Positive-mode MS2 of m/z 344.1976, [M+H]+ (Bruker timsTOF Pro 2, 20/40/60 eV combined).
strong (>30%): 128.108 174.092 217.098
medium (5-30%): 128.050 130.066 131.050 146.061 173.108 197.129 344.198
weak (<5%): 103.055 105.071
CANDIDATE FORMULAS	C19H25N3O3 (+2.1 ppm), C17H27F2N3S (+2.8 ppm), C9H26FN9O2S (-3.2 ppm), C9H23F2N9O3 (+3.3 ppm); 40 CHNOPSFCl formulas within 10 ppm
FORMULA	C19H25N3O3
SMILES	O=C(NCCN1CCc2ccccc2C1=O)N1CCC2(CCOC2)C1
